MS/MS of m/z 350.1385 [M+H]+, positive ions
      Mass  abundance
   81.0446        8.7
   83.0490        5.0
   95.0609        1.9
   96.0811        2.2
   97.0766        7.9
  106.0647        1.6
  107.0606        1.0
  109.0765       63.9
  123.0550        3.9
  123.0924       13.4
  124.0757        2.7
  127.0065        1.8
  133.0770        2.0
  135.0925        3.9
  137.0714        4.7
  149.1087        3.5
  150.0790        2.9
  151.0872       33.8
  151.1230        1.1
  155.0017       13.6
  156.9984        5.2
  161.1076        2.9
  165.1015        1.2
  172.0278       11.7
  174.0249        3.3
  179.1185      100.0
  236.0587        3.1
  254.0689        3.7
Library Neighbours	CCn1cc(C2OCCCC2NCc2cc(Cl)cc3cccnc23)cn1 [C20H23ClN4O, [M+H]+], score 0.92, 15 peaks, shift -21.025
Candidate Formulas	C16H20ClN5O2 (+1.9 ppm), C11H25F2N3O3S2 (+2.0 ppm), C11H21Cl2N9 (+4.4 ppm), C13H26ClF2NO3S (+6.4 ppm); 71 CHNOPSFCl formulas within 10 ppm
Formula	C16H20ClN5O2
Fragments	179.1185 C10H15N2O+; 155.0017 C6H4ClN2O+; 151.0872 C8H11N2O+; 123.0924 C7H11N2+; 109.0765 C6H9N2+
Smiles	CCn1cc(C2OCCCC2Nc2ncc(C(N)=O)cc2Cl)cn1
Name	5-chloro-6-{[(2R,3S)-2-(1-ethyl-1H-pyrazol-4-yl)oxan-3-yl]amino}pyridine-3-carboxamide
Instrument	Bruker timsTOF Pro 2
Collision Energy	40 eV
Ccs	173.5
